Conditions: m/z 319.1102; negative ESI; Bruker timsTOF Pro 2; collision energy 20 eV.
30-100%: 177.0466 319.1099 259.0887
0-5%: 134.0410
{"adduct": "[M-H]-", "candidate_formulas": "C16H17FN2O4 (+0.8 ppm), C18H21ClO3 (-1.4 ppm), C12H21F4O3P (+3.2 ppm); 59 CHNOPSFCl formulas within 10 ppm", "formula": "C16H17FN2O4", "fragments": "259.0887 C14H12FN2O2-; 177.0466 C9H6FN2O-", "smiles": "COC(=O)C1(O)CCN(C(=O)c2cc3cc(F)ccc3[nH]2)CC1"}
